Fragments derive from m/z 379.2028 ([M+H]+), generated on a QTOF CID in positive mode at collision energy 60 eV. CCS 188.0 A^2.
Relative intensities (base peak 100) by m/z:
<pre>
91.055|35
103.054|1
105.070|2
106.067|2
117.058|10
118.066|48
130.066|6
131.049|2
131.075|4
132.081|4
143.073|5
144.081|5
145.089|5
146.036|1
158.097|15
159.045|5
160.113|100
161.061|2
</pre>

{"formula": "C23H26N2O3", "smiles": "COCc1c(C(=O)N(C)Cc2ccccc2N2CCCC2)oc2ccccc12"}
